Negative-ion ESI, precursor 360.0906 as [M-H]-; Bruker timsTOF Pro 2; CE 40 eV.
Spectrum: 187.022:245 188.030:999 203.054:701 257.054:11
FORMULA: C18H19NO5S
SMILES: COc1ccc(-c2cc(C(=O)N3CCOC(C(=O)O)C3)sc2C)cc1
